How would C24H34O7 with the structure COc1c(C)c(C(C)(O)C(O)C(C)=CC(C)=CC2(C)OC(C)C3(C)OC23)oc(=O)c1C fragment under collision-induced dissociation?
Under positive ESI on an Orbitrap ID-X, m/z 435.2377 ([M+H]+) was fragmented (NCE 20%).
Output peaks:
dominant (over 30%):
197.0812 [C10H13O4+],127.0755 [C7H11O2+]
intermediate (5 to 30%):
203.1434 [C14H19O+],155.0704 [C8H11O3+],111.0806 [C7H11O+],121.1013 [C9H13+],95.0856 [C7H11+],85.0648 [C5H9O+],151.1120 [C10H15O+],149.0964 [C10H13O+]
minor (up to 5%):
133.1014 [C10H13+],291.1597 [C17H23O4+],177.1277 [C12H17O+],249.1489 [C15H21O3+],189.1277 [C13H17O+],185.1329 [C14H17+],153.0549 [C8H9O3+],159.1171 [C12H15+],161.1328 [C12H17+],221.1541 [C14H21O2+]
